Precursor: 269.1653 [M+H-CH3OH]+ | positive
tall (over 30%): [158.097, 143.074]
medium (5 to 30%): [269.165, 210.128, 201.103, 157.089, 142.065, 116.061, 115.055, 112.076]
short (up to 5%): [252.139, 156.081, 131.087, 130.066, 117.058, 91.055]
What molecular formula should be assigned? C18H24N2O2
Any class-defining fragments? 130.066 = indolylmethyl (quinolinium)
SMILES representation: COC1(CC(=O)NCCc2c[nH]c3c(C)cccc23)CCC1
MS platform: Bruker timsTOF Pro 2
Energy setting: stepped 20/40/60 eV
CCS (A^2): 163.0
